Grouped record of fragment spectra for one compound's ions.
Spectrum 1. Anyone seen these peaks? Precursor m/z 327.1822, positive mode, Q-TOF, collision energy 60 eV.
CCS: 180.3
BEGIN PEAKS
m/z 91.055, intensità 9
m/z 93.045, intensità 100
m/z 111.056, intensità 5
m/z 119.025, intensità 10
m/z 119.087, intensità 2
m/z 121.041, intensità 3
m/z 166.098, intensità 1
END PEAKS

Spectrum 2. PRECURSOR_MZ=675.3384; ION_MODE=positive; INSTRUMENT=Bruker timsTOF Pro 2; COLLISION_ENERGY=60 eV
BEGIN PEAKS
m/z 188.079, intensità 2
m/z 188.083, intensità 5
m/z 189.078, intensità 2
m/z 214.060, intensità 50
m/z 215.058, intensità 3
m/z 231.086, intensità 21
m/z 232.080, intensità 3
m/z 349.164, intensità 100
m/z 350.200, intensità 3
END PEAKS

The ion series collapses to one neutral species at 326.1749 from 327.1822 as [M+H]+, 326.1746 from 675.3384 as [2M+Na]+.
Formula: C18H22N4O2
Fragments: from the [2M+Na]+ precursor, 349.164 C18H22N4NaO2+, 231.086 C9H12N4NaO2+, 214.060 C9H9N3NaO2+, 188.083 C10H10N3O+
Smiles: CN(C)C(=O)c1cc(NC(=O)NC(C)(C)c2ccccc2)ccn1
